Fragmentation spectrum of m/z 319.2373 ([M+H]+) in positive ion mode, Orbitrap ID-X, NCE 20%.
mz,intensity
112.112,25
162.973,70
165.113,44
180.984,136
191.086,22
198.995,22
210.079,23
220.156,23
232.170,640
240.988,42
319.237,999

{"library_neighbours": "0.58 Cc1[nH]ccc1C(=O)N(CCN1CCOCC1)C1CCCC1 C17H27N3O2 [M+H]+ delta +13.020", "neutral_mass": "318.2307", "candidate_formulas": "C14H31ClN6 (+0.5 ppm), C19H30N2O2 (-2.2 ppm), C12H27FN8O (+2.6 ppm); 4 CHNOPSFCl formulas within 5 ppm", "formula": "C19H30N2O2", "fragments": "232.170 C15H22NO+", "neutral_losses": "C4H9NO (morpholine) to 232.170", "rdbe": "6", "groups": "amide; tertiary amine; benzene ring; morpholine", "smiles": "CC(C)Cc1ccc(C(C)C(=O)NCCN2CCOCC2)cc1"}
